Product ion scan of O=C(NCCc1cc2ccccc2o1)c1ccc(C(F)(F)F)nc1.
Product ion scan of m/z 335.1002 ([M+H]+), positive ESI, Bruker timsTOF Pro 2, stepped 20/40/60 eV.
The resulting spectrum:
DOMINANT at m/z 115.0551 117.0708 145.0656 335.1007 [C17H14F3N2O2+].
INTERMEDIATE at m/z 91.0551 127.0236 146.0220 [C6H3F3N+] 147.0296 [C6H4F3N+] 174.0169 [C7H3F3NO+] 183.0369 [C8H5F2N2O+] 191.0433 [C7H6F3N2O+] 203.0433 [C8H6F3N2O+].
CCS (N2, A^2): 165.2
